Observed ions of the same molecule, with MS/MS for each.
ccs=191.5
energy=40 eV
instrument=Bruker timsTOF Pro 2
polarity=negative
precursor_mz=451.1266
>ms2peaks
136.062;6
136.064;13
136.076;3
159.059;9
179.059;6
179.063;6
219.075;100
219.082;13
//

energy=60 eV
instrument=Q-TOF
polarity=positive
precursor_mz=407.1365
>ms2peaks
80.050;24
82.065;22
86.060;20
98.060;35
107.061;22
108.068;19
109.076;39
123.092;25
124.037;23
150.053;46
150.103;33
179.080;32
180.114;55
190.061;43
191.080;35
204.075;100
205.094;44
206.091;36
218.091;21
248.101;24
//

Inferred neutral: 406.1284 from 451.1266 as [M+HCOO]-; 406.1292 from 407.1365 as [M+H]+
1. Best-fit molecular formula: C16H21F3N4O3S
2. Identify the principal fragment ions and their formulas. from the [M+HCOO]- precursor, 219.075 C9H10F3N2O-, 136.076 C8H10NO-, 136.064 C7H8N2O-
3. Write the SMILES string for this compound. c1(C)c(C2COCCN2S(=O)(=O)CC2(C#N)CC2)c(C)nn1CC(F)(F)F
